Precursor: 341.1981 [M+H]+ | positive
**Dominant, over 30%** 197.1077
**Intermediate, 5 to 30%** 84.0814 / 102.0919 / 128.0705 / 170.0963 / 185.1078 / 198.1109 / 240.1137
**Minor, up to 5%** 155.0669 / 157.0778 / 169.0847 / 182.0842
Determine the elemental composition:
C19H24N4O2
What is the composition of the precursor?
C19H25N4O2+
Annotated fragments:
240.1137 C14H14N3O+; 197.1077 C13H13N2+; 185.1078 C12H13N2+; 128.0705 C6H10NO2+; 102.0919 C5H12NO+
Structure, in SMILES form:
O=C(NCc1ccc(-n2ccc(C3CC3)n2)cc1)N1CCCC1CO
Instrument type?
Bruker timsTOF Pro 2
Which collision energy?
40 eV
CCS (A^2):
177.0
